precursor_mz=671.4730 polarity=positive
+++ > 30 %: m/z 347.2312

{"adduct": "[2M+Na]+", "formula": "C18H32N2O3", "precursor_ion": "C36H64N4NaO6+", "instrument": "Bruker timsTOF Pro 2", "collision_energy": "40 eV", "ccs": "278.6"}
